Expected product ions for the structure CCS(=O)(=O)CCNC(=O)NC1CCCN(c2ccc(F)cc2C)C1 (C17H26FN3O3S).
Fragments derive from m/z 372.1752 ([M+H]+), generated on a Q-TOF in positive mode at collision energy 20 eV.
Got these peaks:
strong (>30%): 372.176 235.125 192.119
medium (5-30%): 209.145 138.059
Ion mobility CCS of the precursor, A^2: 184.2
